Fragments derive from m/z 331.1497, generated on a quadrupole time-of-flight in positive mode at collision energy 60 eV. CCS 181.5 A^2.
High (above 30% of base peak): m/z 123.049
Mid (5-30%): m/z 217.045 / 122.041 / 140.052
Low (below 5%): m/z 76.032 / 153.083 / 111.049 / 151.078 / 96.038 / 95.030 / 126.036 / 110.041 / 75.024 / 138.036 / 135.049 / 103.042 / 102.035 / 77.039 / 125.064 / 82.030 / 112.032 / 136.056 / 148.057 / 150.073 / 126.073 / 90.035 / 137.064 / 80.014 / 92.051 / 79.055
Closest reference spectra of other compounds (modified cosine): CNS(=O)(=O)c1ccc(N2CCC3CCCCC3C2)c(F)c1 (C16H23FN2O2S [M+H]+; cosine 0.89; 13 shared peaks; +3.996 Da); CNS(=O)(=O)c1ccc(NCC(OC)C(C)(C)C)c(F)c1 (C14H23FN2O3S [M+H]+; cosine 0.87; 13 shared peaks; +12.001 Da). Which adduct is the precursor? [M+H]+. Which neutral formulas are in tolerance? C13H17F3N6O (+2.5 ppm), C15H23FN2O3S (+3.3 ppm), C18H19F5 (+5.2 ppm), C10H26N4O4S2 (+8.7 ppm); 57 CHNOPSFCl formulas within 10 ppm. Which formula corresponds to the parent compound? C15H23FN2O3S. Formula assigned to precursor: C15H24FN2O3S+. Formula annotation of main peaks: 217.045 C8H10FN2O2S+; 122.041 C7H5FN+. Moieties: alcohol; aniline nitrogen; sulfonamide; benzene ring; aryl fluoride. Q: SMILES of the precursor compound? CNS(=O)(=O)c1ccc(NCC2(C)CCCCC2O)c(F)c1.
